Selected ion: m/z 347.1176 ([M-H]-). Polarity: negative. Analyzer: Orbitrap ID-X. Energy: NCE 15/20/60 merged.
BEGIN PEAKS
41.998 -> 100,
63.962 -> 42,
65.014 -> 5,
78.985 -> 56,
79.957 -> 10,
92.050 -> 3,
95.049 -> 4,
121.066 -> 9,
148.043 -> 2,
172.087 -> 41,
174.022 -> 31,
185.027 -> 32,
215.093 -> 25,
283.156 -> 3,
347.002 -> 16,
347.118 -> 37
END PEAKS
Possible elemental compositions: C16H20N4O3S (-2.1 ppm), C16H26ClO4P (-2.4 ppm), C11H23F2N2O6P (-3.7 ppm), C10H25ClN4O5S (+4.2 ppm); 45 CHNOPSFCl formulas within 5 ppm. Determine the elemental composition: C16H20N4O3S. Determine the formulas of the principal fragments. 174.022 C6H8NO3S-; 172.087 C10H10N3-; 78.985 CH3O2S-; 63.962 O2S-; 41.998 CNO-. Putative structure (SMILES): Cc1cc(NC(=O)NC2(C)CCS(=O)(=O)C2)nn1-c1ccccc1.
